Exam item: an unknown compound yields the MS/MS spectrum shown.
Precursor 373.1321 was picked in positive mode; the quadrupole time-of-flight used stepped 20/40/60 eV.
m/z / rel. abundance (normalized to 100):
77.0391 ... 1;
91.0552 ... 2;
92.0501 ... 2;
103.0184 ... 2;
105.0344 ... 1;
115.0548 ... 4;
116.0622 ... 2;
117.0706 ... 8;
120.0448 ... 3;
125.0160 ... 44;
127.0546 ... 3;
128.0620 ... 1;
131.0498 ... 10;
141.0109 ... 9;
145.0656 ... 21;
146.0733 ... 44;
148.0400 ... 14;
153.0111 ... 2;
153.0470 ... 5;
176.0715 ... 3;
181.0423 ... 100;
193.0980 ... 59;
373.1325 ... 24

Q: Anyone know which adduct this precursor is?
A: [M+H]+
Q: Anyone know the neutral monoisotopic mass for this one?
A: 372.1241
Q: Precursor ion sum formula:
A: C20H22ClN2O3+
Q: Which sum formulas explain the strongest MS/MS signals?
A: 193.0980 C10H13N2O2+, 181.0423 C10H10ClO+, 148.0400 C8H6NO2+, 145.0656 C10H9O+, 125.0160 C7H6Cl+
Q: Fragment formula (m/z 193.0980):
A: C10H13N2O2+
Q: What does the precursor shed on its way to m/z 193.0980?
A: C10H9ClO
Q: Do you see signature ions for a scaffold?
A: 125.0160 = chlorobenzyl
Q: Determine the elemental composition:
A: C20H21ClN2O3
Q: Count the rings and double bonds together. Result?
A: 11
Q: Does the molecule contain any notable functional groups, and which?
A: amide; benzene ring; aryl chloride
Q: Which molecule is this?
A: N3-(8-chloro-2,3,4,5-tetrahydro-1-benzoxepin-5-yl)-N1,N1-dimethylbenzene-1,3-dicarboxamide
Q: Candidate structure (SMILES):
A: CN(C)C(=O)c1cccc(C(=O)NC2CCCOc3cc(Cl)ccc32)c1
